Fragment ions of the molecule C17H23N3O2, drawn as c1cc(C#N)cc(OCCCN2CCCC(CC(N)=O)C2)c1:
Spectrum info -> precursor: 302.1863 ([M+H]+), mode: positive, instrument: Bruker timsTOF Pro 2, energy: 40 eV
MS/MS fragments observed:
mz,intensity
81.071,104
96.081,560
98.097,98
110.097,200
122.097,102
124.113,120
126.092,288
132.045,385
138.092,120
138.128,253
140.107,541
155.119,249
166.123,138
243.149,108
255.149,155
285.160,999
Collision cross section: 173.4
